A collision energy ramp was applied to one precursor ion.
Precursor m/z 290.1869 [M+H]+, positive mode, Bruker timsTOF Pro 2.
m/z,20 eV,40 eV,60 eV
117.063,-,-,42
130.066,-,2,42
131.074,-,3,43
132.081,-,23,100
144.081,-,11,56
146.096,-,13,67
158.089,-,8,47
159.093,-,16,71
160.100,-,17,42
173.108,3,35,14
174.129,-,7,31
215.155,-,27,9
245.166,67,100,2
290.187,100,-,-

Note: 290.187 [C16H24N3O2+] is the top peak at low CE, replaced by 132.081 [C9H10N+] once the energy is high.
{"fragments": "245.166 C15H21N2O+, 215.155 C14H19N2+, 174.129 C12H16N+, 173.108 C11H13N2+, 160.100 C10H12N2+, 159.093 C10H11N2+, 146.096 C10H12N+, 144.081 C10H10N+", "formula": "C16H23N3O2", "smiles": "c1cc(NCC2(C)COC2)cc2c1CCN(CC(N)=O)C2"}
